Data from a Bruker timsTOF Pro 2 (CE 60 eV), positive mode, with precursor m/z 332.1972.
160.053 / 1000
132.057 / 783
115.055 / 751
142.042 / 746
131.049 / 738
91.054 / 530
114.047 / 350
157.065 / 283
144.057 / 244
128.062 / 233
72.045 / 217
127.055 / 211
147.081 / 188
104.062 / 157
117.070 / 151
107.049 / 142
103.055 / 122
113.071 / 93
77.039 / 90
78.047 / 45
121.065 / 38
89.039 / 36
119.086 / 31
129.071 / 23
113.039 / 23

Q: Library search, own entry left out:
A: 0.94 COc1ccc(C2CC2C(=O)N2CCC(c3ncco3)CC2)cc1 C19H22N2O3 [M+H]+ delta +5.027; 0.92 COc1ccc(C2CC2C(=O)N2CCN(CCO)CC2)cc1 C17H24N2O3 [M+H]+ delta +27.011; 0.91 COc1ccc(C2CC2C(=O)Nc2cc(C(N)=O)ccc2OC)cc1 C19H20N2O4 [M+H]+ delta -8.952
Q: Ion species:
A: [M+H]+
Q: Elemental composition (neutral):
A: C18H25N3O3
Q: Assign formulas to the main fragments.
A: 157.065 C11H9O+, 131.049 C9H7O+, 115.055 C9H7+, 114.047 C9H6+, 91.054 C7H7+
Q: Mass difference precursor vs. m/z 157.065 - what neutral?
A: C7H17N3O2
Q: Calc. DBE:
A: 8
Q: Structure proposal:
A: COc1ccc(C2CC2C(=O)N2CCN(C(=O)N(C)C)CC2)cc1
